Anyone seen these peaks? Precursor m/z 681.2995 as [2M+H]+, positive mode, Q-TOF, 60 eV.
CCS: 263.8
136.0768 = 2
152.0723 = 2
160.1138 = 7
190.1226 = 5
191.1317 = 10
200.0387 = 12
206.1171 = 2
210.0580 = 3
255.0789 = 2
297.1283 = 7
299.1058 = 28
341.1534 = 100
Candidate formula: C16H24N2O4S
Ion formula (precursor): C32H49N4O8S2+
Predicted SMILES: c1(S(=O)(=O)N2CCOCC2)ccc(N2CCOC(CC)C2)cc1
